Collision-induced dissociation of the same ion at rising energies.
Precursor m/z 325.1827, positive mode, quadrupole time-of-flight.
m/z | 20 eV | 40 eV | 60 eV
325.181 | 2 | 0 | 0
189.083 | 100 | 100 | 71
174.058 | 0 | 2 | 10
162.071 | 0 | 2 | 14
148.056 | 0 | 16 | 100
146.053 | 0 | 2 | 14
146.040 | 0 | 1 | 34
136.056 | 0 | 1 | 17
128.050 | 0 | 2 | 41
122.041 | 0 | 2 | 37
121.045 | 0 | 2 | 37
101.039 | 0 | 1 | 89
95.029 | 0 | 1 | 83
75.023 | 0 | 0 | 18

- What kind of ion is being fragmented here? [M+H]+
- Top-ranked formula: C19H21FN4
- 2D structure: Cc1nn(-c2cccc(F)c2)cc1CNC(C)Cc1ccncc1
